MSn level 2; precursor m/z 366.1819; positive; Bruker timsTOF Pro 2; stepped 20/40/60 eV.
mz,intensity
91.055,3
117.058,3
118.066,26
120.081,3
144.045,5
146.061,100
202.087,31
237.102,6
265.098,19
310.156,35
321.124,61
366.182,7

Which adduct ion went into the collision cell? [M+H]+
Formula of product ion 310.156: C18H20N3O2+
What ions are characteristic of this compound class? 91.055 = benzyl/tropylium
Formula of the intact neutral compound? C21H23N3O3
RDBE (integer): 12
Structural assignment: CCNC(=O)c1cccc(NC(=O)c2ccc3c(c2)CCN3C(=O)CC)c1
